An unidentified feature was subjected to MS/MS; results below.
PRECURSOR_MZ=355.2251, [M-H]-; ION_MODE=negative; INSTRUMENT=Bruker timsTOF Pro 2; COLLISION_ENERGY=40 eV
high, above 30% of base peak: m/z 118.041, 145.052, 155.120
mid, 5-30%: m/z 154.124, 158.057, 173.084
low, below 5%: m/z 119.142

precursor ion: C19H27N6O-
formula: C19H28N6O
groups: amide; tertiary amine; aniline nitrogen; nitrile; pyrrolidine
smiles: CN1CCCC1CCC(=O)NC1CC(Nc2cnc(C#N)cn2)C1(C)C
